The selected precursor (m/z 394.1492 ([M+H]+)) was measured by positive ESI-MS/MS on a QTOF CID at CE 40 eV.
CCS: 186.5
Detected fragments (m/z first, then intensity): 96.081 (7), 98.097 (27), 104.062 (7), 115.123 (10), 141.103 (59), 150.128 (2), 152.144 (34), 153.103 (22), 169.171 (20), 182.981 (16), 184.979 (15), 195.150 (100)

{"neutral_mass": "393.1416", "formula": "C19H28BrN3O", "smiles": "CC(NC(=O)NCC1CCCN(CC2CC2)C1)c1ccccc1Br"}
